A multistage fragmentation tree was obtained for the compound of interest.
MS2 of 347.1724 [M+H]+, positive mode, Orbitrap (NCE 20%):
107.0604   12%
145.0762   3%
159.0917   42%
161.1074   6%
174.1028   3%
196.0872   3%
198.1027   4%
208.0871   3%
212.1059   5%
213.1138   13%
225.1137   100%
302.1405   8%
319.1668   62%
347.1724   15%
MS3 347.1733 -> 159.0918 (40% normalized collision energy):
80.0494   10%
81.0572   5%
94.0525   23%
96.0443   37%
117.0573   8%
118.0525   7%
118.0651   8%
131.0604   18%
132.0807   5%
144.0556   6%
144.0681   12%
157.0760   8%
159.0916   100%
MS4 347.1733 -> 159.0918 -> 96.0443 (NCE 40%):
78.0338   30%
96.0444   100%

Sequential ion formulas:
C18H19N8+ -(C8H8N6)-> C10H11N2+
FORMULA: C18H18N8
SMILES: c1ccc(NCC2CCN(c3nc4ccccc4n4nnnc34)C2)nc1
